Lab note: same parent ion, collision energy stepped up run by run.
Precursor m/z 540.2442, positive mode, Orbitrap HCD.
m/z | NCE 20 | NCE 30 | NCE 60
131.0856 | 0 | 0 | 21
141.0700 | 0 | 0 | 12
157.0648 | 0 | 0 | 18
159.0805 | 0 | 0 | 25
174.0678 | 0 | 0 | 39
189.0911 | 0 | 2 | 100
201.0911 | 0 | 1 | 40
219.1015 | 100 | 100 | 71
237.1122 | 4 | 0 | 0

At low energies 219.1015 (C13H15O3+) dominates the spectrum; 189.0911 (C12H13O2+) does so at high energies.
1. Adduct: [M+NH4]+
2. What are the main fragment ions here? 219.1015 C13H15O3+; 201.0911 C13H13O2+; 189.0911 C12H13O2+; 174.0678 C11H10O2+; 159.0805 C11H11O+; 157.0648 C11H9O+
3. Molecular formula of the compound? C26H34O11
4. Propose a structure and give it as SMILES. O1C(CO)C(O)C(O)C(O)C1OCC1C(CO)Cc2cc(OC)c(O)cc2C1c1ccc(O)c(OC)c1
5. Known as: Isolariciresinol 9'-O-glucoside
6. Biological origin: Sedum sarmentosum, Eucalyptus globulus, Myrsine seguinii, Myrsine africana
